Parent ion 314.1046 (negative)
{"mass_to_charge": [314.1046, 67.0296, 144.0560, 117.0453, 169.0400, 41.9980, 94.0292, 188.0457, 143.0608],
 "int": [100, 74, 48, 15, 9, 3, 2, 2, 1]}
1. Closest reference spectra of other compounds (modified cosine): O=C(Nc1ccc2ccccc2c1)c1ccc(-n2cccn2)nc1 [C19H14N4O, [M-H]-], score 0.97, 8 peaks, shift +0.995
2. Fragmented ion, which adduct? [M-H]-
3. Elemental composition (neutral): C18H13N5O
4. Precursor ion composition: C18H12N5O-
5. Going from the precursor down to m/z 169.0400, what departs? C8H7N3
6. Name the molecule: 6-(1H-pyrazol-1-yl)-N-(5-quinolinyl)nicotinamide
7. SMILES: O=C(Nc1cccc2ncccc12)c1ccc(-n2cccn2)nc1
8. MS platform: Orbitrap ID-X
9. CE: merged NCE 20/45/60
